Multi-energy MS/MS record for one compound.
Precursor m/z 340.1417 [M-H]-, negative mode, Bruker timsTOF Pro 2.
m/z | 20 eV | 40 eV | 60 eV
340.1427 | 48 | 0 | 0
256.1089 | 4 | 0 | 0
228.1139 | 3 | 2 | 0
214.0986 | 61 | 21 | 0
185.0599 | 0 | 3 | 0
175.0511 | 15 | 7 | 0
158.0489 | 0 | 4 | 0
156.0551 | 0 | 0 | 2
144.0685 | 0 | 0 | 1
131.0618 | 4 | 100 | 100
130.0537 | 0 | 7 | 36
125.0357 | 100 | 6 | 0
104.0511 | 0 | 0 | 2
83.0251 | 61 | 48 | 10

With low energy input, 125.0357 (C5H5N2O2-) is the prominent product ion; with high energy input, 131.0618 (C8H7N2-) is.
FORMULA: C17H19N5O3
SMILES: Cc1cc(C(=O)N2CC(C)OC(c3nnc(C)o3)C2)c2n[nH]cc2c1
NAME: 5-methyl-7-[(2R,6R)-2-methyl-6-(5-methyl-1,3,4-oxadiazol-2-yl)morpholine-4-carbonyl]-2H-indazole
